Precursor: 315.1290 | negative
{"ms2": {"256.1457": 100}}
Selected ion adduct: [M-H]-. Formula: C16H20N4OS. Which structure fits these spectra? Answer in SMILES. CC1(C)CCN(C(=O)Nc2nncs2)CC1c1ccccc1. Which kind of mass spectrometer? Bruker timsTOF Pro 2. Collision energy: 40 eV. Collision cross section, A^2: 181.6.
